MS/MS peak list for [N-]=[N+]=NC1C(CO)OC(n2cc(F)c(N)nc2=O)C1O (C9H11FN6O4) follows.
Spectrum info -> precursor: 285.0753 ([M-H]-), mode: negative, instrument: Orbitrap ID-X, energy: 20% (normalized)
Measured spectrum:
BIG PEAKS, 30-100%: 41.9982 [CNO-] 119.0249 139.0311 [C6H4FN2O-]
MID-SIZE PEAKS, 5-30%: 42.0095 [N3-] 65.0142 [C3HN2-] 107.0248 [C5H3N2O-] 121.0405 128.0263 [C4H3FN3O-] 133.0405 149.0354 161.0354 179.0458 181.0415 [C8H6FN2O2-] 199.0519 [C8H8FN2O3-] 285.0743 [C9H10FN6O4-]
